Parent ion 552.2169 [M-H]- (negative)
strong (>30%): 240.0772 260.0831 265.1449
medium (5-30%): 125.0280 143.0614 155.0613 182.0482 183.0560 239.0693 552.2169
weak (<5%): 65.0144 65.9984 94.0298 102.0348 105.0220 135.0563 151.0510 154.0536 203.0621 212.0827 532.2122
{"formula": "C30H28FN7O3", "rdbe": "20", "smiles": "CNC(=O)c1cc(Oc2ccc(NC(=O)Nc3cc(C(C)(C)C)nn3-c3ccc4ncccc4c3)c(F)c2)ccn1", "name": "Rebastinib", "instrument": "Orbitrap ID-X, MSn scans merged into one pseudo-MS2", "collision_energy": "stepped or merged NCE 20/30/40/60"}
